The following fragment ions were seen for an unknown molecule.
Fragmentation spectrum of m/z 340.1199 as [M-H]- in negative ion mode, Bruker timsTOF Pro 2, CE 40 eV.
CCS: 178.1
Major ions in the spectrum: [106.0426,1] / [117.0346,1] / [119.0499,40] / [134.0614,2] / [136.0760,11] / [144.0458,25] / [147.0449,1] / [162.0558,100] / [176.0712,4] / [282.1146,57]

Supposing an [M-H]- ion, M works out to 340.1199 + 1.0073 = 341.1272 Da.
Of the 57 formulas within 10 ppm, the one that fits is C19H19NO5 (+2.5 ppm, RDBE 11).
Fragment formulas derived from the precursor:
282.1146 C17H16NO3-, loss of C2H2O2
176.0712 C10H10NO2-, loss of C9H8O3
162.0558 C9H8NO2-, loss of C10H10O3
144.0458 C9H6NO-, loss of C10H12O4
136.0760 C8H10NO-, loss of C11H8O4
119.0499 C8H7O-, loss of C11H11NO4
Likely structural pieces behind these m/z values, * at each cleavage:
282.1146 *Oc1ccc(CCNC(=O)C2Cc3ccccc3O2)cc1
176.0712 *CNC(=O)C1Cc2ccccc2O1
162.0558 *NC(=O)C1Cc2ccccc2O1
144.0458 *C(=O)NCCc1ccc(*)cc1
These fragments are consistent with 2-(4-{2-[(2,3-dihydro-1-benzofuran-2-yl)formamido]ethyl}phenoxy)acetic acid, C19H19NO5 (O=C(O)COc1ccc(CCNC(=O)C2Cc3ccccc3O2)cc1).
